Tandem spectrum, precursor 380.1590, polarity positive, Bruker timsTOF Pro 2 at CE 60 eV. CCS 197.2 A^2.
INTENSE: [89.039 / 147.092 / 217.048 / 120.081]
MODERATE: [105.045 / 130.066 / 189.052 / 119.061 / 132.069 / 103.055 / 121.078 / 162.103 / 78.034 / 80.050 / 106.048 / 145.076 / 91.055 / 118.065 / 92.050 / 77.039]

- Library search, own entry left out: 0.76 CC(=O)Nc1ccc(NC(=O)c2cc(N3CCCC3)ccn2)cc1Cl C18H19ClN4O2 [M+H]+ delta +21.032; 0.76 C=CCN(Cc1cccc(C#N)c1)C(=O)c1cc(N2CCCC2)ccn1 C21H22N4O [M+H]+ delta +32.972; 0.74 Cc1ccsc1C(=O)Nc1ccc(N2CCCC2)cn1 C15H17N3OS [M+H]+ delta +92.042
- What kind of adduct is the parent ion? [M+H]+
- Mass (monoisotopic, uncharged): 379.1508
- What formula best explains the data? C19H20F3N3O2
- State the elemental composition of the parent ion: C19H21F3N3O2+
- Hydrogen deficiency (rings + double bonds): 10
- Structure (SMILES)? O=C(Nc1ccc(N2CCCC2)cn1)c1ccc(COCC(F)(F)F)cc1
